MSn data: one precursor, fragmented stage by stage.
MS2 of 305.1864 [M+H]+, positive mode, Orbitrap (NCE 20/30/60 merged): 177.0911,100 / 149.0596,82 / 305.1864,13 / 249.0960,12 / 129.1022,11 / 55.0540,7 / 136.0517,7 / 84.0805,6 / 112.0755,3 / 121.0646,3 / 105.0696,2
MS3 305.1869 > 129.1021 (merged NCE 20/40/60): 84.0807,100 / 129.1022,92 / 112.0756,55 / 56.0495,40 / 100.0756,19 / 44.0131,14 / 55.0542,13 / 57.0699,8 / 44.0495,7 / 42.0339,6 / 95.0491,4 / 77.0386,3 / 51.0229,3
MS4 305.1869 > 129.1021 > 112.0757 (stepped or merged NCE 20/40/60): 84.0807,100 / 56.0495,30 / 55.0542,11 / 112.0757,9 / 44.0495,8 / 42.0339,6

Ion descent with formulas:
C17H25N2O3+ -(C11H12O2)-> C6H13N2O+ -(H3N)-> C6H10NO+
What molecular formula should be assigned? C17H24N2O3
Connectivity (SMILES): CCC(NC(=O)C1CCCNC1)c1ccc2c(c1)OCCO2
